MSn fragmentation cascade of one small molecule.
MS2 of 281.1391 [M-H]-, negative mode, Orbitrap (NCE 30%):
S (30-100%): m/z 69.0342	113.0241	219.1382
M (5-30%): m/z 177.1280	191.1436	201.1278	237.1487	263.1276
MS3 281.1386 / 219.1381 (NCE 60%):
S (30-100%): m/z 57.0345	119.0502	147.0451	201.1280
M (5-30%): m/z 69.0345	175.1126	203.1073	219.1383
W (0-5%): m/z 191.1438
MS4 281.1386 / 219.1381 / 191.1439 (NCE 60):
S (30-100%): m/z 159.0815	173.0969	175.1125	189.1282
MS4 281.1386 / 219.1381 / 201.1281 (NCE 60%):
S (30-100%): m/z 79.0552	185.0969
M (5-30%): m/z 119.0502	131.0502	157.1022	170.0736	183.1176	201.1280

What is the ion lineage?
C15H21O5-, minus CH2O3 gives C14H19O2-, minus CO gives C13H19O-
C15H21O5-, minus CH2O3 gives C14H19O2-, minus H2O gives C14H17O-
Question: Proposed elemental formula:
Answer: C15H22O5
Question: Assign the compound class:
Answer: Terpene lactones
Question: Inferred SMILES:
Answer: CC1(C)CC2C(O)C3=C(CC(C)(O)C2C1)C(=O)OC3O
Question: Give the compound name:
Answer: Lactarolide a
